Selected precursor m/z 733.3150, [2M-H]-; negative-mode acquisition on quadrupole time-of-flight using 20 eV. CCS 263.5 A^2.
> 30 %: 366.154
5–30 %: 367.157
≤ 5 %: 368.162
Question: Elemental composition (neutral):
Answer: C17H20F3N5O
Question: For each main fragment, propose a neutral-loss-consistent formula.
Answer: 366.154 C17H19F3N5O-
